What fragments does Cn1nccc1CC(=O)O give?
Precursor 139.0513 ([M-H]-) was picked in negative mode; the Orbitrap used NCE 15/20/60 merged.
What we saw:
65.0141 (0.173) (C3HN2-) | 93.0453 (0.258) (C5H5N2-) | 95.0609 (1.000) (C5H7N2-) | 139.0506 (0.195)
